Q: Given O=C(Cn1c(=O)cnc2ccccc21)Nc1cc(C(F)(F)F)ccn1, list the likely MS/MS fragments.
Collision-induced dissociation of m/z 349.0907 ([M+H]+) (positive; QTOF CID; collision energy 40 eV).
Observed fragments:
**Tall (>30%)** 131.061; 159.056
**Medium (5-30%)** 163.049 [C6H6F3N2+]; 187.051 [C10H7N2O2+]
**Short (<5%)** 104.050
